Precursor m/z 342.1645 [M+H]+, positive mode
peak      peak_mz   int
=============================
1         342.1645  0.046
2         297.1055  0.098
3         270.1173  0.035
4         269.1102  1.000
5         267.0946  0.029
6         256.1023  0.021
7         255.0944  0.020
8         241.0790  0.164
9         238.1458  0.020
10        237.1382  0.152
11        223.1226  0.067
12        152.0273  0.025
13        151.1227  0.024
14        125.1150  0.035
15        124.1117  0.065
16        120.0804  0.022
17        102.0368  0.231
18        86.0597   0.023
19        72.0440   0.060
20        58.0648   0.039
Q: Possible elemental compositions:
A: C19H23N3OS (+3.0 ppm), C13H25F2N3O3S (-3.7 ppm), C18H25ClFNO2 (+4.2 ppm), C17H25FNO3P (+4.7 ppm); 21 CHNOPSFCl formulas within 5 ppm
Q: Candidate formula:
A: C19H23N3OS
Q: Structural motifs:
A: amide, thioether, benzene ring, pyrimidine
Q: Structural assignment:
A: Cc1cccc(-c2nc3c(c(SCC(=O)N(C)C)n2)CCCC3)c1
Q: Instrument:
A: Orbitrap ID-X
Q: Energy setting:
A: NCE 45%
